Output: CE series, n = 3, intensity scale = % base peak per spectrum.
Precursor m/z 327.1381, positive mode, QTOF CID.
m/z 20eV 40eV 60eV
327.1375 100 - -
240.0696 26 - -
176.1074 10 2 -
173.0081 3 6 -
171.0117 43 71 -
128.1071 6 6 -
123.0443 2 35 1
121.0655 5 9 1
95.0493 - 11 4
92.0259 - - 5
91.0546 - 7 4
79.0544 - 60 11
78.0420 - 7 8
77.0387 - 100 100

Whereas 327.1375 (C15H23N2O4S+) is the most intense fragment under gentle conditions, 77.0387 (C6H5+) prevails under harsh ones.
What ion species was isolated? [M+H]+
Product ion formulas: 240.0696 C11H14NO3S+; 171.0117 C7H7O3S+; 95.0493 C6H7O+; 79.0544 C6H7+; 77.0387 C6H5+
Proposed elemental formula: C15H22N2O4S
SMILES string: COc1ccccc1S(=O)(=O)N1CC(C)(N2CCOCC2)C1
